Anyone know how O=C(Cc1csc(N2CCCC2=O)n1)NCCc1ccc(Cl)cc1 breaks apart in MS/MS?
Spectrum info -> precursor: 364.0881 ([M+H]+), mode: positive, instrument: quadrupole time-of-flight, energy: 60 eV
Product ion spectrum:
pic 77.0387 / 26 (C6H5+),
pic 103.0544 / 89 (C8H7+),
pic 108.0687 / 19,
pic 120.0686 / 37,
pic 137.0713 / 28,
pic 139.0314 / 39 (C8H8Cl+),
pic 153.0488 / 100 (C7H9N2S+),
pic 181.0439 / 79 (C8H9N2OS+)
